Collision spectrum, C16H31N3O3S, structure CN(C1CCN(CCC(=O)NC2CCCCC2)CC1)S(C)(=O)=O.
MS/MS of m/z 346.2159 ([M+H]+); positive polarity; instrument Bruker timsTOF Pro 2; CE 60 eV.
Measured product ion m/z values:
Tall (>30%): 125.108 [C7H13N2+]
Medium (5-30%): 70.065 [C4H8N+]; 82.065 [C5H8N+]; 83.074 [C5H9N+]; 84.081 [C5H10N+]; 96.081 [C6H10N+]; 98.097 [C6H12N+]; 162.059 [C6H12NO2S+]
Short (<5%): 68.050 [C4H6N+]; 94.066 [C6H8N+]; 98.060 [C5H8NO+]; 111.092 [C6H11N2+]; 122.028 [C3H8NO2S+]; 134.028 [C4H8NO2S+]; 205.101
